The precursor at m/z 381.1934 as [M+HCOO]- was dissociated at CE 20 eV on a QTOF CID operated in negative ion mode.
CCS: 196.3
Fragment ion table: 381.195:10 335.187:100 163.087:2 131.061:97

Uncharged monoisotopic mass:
336.1950
PRECURSOR_FORMULA:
C21H25N4O3-
Formula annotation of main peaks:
335.187 C20H23N4O-; 131.061 C8H7N2-
The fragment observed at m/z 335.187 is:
C20H23N4O-
What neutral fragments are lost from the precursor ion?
CH2O2 (formic acid from the adduct) to 335.187
Chemical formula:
C20H24N4O
Rings/DBs:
11
Predicted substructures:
urea, benzene ring, imidazole
Name:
3-[3-(2-methyl-1H-1,3-benzodiazol-1-yl)propyl]-1-(1-phenylethyl)urea
Identify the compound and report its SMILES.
Cc1nc2ccccc2n1CCCNC(=O)NC(C)c1ccccc1
